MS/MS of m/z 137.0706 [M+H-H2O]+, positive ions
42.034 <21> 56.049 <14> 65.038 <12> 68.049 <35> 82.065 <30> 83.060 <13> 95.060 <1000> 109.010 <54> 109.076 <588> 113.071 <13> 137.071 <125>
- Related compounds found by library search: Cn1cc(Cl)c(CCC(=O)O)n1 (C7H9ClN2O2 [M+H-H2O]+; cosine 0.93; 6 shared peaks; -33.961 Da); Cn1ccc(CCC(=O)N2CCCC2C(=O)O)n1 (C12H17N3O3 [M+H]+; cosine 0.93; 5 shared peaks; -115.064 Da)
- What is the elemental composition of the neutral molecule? C7H10N2O2
- Which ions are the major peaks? 109.076 C6H9N2+, 95.060 C5H7N2+
- Rings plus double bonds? 4
- Predicted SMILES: Cn1ccc(CCC(=O)O)n1
- Structure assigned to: 3-(1-methyl-1H-pyrazol-3-yl)propanoic acid
- Which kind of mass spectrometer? Orbitrap ID-X
- Collision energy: 30% (normalized)
